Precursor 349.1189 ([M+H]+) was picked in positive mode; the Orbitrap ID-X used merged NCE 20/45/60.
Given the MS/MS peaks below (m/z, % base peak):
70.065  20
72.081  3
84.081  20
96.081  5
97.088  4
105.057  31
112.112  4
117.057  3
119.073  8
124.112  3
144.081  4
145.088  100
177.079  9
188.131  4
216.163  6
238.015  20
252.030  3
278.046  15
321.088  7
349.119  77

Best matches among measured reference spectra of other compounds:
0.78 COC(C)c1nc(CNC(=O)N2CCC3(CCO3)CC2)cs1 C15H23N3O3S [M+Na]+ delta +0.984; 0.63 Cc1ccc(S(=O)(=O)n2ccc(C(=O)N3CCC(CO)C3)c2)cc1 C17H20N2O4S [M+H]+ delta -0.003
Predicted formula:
C15H19F3N2O2S
PRECURSOR_FORMULA:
C15H20F3N2O2S+
Functional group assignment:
sulfone, tertiary amine, aniline nitrogen, benzene ring, pyrrolidine, trifluoromethyl
Structure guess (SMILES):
O=S(=O)(c1ccc(N2CCC(N3CCCC3)C2)cc1)C(F)(F)F
